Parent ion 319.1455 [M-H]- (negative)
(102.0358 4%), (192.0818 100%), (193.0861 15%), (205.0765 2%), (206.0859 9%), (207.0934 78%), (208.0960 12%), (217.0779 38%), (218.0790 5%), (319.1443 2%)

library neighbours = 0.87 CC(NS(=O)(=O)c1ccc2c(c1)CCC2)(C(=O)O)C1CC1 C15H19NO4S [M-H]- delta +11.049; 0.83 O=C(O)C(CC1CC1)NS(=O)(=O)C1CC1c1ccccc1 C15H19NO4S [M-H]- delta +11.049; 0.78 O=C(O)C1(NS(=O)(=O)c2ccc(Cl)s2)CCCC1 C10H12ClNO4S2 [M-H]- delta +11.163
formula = C20H20N2O2
rdbe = 12
groups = amide; alcohol; benzene ring; indole
smiles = O=C(Nc1c(-c2ccccc2)[nH]c2ccccc12)C(O)C1CCC1
instrument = Bruker timsTOF Pro 2
collision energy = 40 eV
ccs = 174.9
